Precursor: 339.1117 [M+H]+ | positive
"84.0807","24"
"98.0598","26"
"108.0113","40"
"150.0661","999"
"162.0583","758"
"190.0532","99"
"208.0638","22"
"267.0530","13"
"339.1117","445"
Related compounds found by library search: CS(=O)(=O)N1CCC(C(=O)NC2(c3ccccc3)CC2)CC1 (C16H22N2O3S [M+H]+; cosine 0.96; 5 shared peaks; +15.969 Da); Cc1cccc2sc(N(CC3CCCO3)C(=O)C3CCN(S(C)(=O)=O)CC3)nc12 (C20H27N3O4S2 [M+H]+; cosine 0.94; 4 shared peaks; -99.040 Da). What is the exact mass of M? 338.1049. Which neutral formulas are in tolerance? C14H18N4O4S (-1.3 ppm), C19H18ClF3 (-1.4 ppm), C10H21ClF2N2O6 (-3.5 ppm), C14H16ClFN6O (-4.1 ppm); 40 CHNOPSFCl formulas within 5 ppm. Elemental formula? C14H18N4O4S. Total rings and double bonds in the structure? 8. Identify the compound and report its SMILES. Cc1ccc(-c2noc(C3CCN(S(C)(=O)=O)CC3)n2)c(=O)[nH]1. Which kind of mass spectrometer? Orbitrap ID-X. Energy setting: 20% (normalized).
